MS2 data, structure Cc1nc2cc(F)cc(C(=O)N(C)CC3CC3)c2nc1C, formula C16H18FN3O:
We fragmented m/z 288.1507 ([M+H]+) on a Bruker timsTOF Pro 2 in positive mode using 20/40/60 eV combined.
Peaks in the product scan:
dominant [over 30%]	175.067; 203.062; 234.104
intermediate [5 to 30%]	95.025; 148.057; 160.044; 216.094; 288.151
